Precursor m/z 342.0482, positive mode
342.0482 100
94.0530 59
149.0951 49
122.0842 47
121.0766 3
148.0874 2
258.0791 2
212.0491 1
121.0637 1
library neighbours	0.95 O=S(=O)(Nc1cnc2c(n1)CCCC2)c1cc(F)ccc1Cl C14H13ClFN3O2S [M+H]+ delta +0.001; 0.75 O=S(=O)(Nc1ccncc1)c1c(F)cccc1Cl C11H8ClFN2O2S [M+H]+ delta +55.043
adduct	[M+H]+
candidate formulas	C14H13ClFN3O2S (+2.4 ppm), C8H14F3NO8S (+5.0 ppm), C16H12N3O2PS (+6.3 ppm), C11H17ClFN3O2S2 (-7.5 ppm), C9H16ClN5O3S2 (+7.7 ppm); 106 CHNOPSFCl formulas within 10 ppm
formula	C14H13ClFN3O2S
fragments	122.0842 C7H10N2+, 121.0766 C7H9N2+, 94.0530 C5H6N2+
rdbe	9
groups	sulfonamide, benzene ring, aryl fluoride, aryl chloride
smiles	O=S(=O)(Nc1cnc2c(n1)CCCC2)c1c(F)cccc1Cl
instrument	Bruker timsTOF Pro 2
collision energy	20/40/60 eV combined
ccs	175.9
